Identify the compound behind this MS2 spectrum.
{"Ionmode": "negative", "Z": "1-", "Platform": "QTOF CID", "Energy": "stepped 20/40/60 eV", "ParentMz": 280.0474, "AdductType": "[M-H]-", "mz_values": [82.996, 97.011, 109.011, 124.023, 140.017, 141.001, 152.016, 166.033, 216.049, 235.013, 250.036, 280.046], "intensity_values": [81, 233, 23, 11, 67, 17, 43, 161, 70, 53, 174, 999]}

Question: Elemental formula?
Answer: C13H15NO2S2
Question: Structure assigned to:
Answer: N-[3-hydroxy-1-(thiophen-2-yl)propyl]-4-methylthiophene-3-carboxamide
Question: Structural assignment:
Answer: Cc1cscc1C(=O)NC(CCO)c1cccs1
